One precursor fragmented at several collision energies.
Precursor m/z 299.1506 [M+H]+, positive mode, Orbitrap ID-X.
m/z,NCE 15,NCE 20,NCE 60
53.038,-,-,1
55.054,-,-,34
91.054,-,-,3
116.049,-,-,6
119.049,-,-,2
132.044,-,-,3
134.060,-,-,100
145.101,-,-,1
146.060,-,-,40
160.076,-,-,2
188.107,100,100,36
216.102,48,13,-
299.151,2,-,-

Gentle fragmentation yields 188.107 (C12H14NO+) as the main ion, while stronger fragmentation makes 134.060 (C8H8NO+) the main ion.
FORMULA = C16H18N4O2
SMILES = CC(C)C(C(=O)Nc1cn[nH]c1)N1Cc2ccccc2C1=O
